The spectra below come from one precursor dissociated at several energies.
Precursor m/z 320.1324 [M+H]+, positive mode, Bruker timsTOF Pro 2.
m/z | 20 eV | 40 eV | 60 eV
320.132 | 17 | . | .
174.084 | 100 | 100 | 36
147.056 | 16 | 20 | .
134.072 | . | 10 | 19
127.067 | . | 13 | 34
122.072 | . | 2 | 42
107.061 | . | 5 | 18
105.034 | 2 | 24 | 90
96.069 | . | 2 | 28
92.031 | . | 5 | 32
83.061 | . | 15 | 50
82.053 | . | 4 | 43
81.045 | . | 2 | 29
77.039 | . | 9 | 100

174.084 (C7H10F2N3+) rules the low-energy spectrum, and 77.039 (C6H5+) rules the high-energy one.
fragments: 174.084 C7H10F2N3+; 147.056 C8H7N2O+; 134.072 C7H8N3+; 122.072 C6H8N3+; 83.061 C4H7N2+; 82.053 C4H6N2+; 77.039 C6H5+
formula: C15H15F2N5O
smiles: CC(Nc1cnn(CC(F)F)c1)c1nnc(-c2ccccc2)o1
